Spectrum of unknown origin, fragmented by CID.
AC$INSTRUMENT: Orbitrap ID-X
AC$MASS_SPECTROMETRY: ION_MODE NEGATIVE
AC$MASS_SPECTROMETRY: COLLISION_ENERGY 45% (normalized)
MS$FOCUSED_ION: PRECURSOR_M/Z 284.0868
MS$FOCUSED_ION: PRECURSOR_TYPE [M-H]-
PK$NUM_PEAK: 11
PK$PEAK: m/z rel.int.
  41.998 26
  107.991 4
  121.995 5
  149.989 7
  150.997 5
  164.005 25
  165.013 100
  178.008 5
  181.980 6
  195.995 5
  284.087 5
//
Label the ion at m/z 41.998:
CNO-
Identify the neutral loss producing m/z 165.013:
C8H9N
What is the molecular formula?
C15H15N3OS
Proposed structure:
CC(NCc1nc(=O)c2sccc2[nH]1)c1ccccc1
